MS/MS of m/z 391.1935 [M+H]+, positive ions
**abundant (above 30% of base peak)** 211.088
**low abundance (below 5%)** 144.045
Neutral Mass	390.1856
Candidate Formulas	C23H23FN4O (+1.6 ppm), C14H29ClF2N4O4 (+4.3 ppm), C18H30O9 (-7.1 ppm), C17H30N2O6S (+9.7 ppm); 91 CHNOPSFCl formulas within 10 ppm
Formula	C23H23FN4O
Fragments	211.088 C13H11N2O+, 144.045 C9H6NO+
Smiles	N#CCCCn1cc(C(=O)N2CCN(c3ccc(F)cc3)CC2)c2ccccc21
Instrument	Bruker timsTOF Pro 2
Collision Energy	40 eV
Ccs	197.1
